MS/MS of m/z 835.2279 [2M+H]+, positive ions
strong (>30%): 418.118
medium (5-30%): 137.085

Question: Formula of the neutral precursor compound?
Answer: C18H19N5O5S
Question: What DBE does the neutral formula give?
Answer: 12
Question: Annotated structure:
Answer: CCOc1ccc(NS(=O)(=O)c2ccc(C(=O)NCc3n[nH]c(=O)[nH]3)cc2)cc1
Question: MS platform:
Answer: Bruker timsTOF Pro 2
Question: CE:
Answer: 20 eV
Question: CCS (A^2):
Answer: 260.5
